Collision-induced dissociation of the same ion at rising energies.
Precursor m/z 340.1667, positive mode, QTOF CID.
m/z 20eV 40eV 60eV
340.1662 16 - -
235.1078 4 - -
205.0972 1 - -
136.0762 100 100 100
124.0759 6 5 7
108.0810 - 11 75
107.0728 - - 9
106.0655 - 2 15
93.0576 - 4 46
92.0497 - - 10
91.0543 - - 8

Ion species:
[M+H]+
Annotated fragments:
136.0762 C8H10NO+, 108.0810 C7H10N+, 106.0655 C7H8N+, 93.0576 C6H7N+
Formula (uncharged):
C19H21N3O3
SMILES:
Cc1cc(C)c(CNC(=O)C2CC(=O)N(c3ccccc3)C2)c(=O)[nH]1
